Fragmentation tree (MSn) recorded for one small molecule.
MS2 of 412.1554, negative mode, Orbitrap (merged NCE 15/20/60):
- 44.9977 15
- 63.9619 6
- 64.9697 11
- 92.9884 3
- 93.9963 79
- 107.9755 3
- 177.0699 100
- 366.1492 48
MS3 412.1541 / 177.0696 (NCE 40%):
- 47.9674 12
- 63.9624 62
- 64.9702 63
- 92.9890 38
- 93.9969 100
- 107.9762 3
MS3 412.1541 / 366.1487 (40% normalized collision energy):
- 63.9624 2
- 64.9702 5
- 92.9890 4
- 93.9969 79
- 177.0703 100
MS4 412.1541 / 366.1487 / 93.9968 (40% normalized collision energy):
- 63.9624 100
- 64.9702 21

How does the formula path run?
C18H26N3O6S-, minus C12H13NO4 gives C6H13N2O2S-
C18H26N3O6S-, minus CH2O2 gives C17H24N3O4S-, minus C16H20N2O2 gives CH4NO2S-
Adduct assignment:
[M+HCOO]-
Assigned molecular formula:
C17H25N3O4S
Structural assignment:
CNS(=O)(=O)C1CCN(C(=O)NC2COc3c(C)cccc3C2)CC1
